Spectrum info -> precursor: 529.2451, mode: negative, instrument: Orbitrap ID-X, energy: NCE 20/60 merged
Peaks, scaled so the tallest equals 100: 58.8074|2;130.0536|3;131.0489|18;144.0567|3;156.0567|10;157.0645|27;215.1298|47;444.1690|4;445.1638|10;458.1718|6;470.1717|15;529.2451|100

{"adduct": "[M-H]-", "formula": "C31H30N8O", "smiles": "n1cc2c(=O)n(-c3c(C)cccc3C)c3nc4ccccc4n3c2nc1Nc1ccc(N2CCN(C)CC2)cc1", "name": "Lck Inhibitor"}
